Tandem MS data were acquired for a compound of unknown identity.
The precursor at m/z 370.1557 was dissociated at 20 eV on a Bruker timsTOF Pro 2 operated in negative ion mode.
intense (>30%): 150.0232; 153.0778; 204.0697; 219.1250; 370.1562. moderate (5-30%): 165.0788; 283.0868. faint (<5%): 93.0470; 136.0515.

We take [M-H]-, so the intact neutral weighs 370.1557 + 1.0073 = 371.1630 Da.
Mass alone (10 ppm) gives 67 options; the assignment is C15H25N5O4S, error +0.7 ppm, RDBE 6.
How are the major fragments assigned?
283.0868 C11H15N4O3S-, loss of morpholine (C4H9NO)
219.1250 C11H15N4O-, loss of C4H9NO3S
204.0697 C8H14NO3S-, loss of C7H10N4O
165.0788 C7H9N4O-, loss of C8H15NO3S
153.0778 C6H9N4O-, loss of C9H15NO3S
150.0232 C4H8NO3S-, loss of C11H16N4O
136.0515 C6H6N3O-, loss of C9H18N2O3S
Fragment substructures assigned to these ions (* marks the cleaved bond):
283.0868 *S(=O)(=O)C1CCCN(C(=O)NCCc2cn[nH]c2)C1
219.1250 *C1CCCN(C(=O)NCCc2cn[nH]c2)C1
153.0778 *N(*)C(=O)NCCc1cn[nH]c1
150.0232 *S(=O)(=O)N1CCOCC1
The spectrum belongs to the C15H25N5O4S compound O=C(NCCc1cn[nH]c1)N1CCCC(S(=O)(=O)N2CCOCC2)C1.
